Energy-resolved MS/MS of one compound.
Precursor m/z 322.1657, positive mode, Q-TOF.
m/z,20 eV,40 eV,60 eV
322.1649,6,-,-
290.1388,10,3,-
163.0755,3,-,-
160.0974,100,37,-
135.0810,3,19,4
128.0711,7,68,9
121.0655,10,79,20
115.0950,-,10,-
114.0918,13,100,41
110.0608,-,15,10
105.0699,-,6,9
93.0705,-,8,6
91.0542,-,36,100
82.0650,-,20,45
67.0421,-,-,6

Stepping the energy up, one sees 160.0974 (C7H14NO3+) lose its lead to 91.0542 (C7H7+).
Q: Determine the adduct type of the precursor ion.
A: [M+H]+
Q: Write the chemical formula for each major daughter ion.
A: 290.1388 C16H20NO4+; 160.0974 C7H14NO3+; 135.0810 C9H11O+; 128.0711 C6H10NO2+; 121.0655 C8H9O+; 114.0918 C6H12NO+; 110.0608 C6H8NO+; 91.0542 C7H7+
Q: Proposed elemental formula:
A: C17H23NO5
Q: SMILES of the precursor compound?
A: OC(=O)C1(COC)CCCN1C(=O)CCc1ccccc1OC
